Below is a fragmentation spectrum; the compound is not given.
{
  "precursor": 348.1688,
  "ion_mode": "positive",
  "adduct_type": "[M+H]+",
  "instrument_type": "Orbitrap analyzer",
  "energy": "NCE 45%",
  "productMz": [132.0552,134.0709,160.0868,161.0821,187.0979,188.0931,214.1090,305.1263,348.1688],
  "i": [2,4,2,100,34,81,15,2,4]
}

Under [M+H]+, neutral M equals 348.1688 - 1.0073 = 347.1615 Da.
Searched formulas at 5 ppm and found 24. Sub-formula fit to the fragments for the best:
C14H18FN9O -0.9 ppm, 100%
C16H21F4N3O -1.6 ppm, 58%
C17H17N9 +2.4 ppm, 100%
C16H22ClN7 -2.9 ppm, 100%
C13H22F5N3O2 -4.9 ppm, 54%
Fragment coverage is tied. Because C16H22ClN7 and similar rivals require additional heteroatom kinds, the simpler C17H17N9 is chosen (+2.4 ppm; RDBE 14).
Peak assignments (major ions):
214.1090 C11H12N5+, loss of C6H6N4
188.0931 C9H10N5+, loss of C8H8N4
187.0979 C10H11N4+, loss of C7H7N5
161.0821 C8H9N4+, loss of C9H9N5
134.0709 C7H8N3+, loss of C10H10N6
Structural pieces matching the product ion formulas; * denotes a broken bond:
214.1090 *CCN(CC*)c1cc(-n2cccn2)ncn1
187.0979 *CCN(CC*)c1nccn2nccc12
Our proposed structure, c1nc(N2CCN(c3nccn4nccc34)CC2)cc(-n2cccn2)n1, matches the formula C17H17N9.
Remember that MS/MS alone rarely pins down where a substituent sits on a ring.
